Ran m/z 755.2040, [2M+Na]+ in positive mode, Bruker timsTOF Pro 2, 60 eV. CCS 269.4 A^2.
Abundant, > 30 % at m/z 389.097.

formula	C17H22N2O3S2
precursor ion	C34H44N4NaO6S4+
fragments	389.097 C17H22N2NaO3S2+
